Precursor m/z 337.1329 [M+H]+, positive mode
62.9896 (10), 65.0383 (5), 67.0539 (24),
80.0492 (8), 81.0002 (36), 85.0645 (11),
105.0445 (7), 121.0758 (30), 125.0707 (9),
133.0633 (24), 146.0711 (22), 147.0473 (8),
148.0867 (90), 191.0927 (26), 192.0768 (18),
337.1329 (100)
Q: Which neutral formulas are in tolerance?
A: C15H20N4O3S (0.0 ppm), C13H14F2N8O (-0.7 ppm), C11H23ClF2N2O5 (-2.2 ppm); 31 CHNOPSFCl formulas within 5 ppm
Q: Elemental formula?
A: C15H20N4O3S
Q: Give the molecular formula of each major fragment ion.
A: 191.0927 C9H11N4O+; 148.0867 C8H10N3+; 146.0711 C8H8N3+; 133.0633 C7H7N3+; 81.0002 CH5O2S+; 80.0492 C5H6N+; 67.0539 C5H7+; 62.9896 CH3OS+
Q: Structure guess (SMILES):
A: Cc1cc(C(=O)NC(C)C2(S(C)(=O)=O)CC2)n2nc(C)cc2n1
Q: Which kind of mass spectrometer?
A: Orbitrap ID-X
Q: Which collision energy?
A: merged NCE 20/45/60
